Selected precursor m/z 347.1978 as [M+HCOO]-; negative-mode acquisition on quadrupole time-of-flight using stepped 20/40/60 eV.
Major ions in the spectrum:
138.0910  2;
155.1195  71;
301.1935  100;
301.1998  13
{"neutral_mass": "302.1994", "candidate_formulas": "C18H26N2O2 (+0.6 ppm), C11H26N8S (-1.7 ppm), C8H24F2N8O2 (+1.9 ppm), C15H27FN2O3 (-3.2 ppm), C17H31ClO2 (-5.5 ppm); 11 CHNOPSFCl formulas within 10 ppm", "formula": "C18H26N2O2", "precursor_ion": "C19H27N2O4-", "fragments": "301.1935 C18H25N2O2-, 155.1195 C8H15N2O-", "groups": "amide, benzene ring", "smiles": "C(=O)(NCC)C1(NC(=O)CC(C)c2ccccc2)CCCC1"}
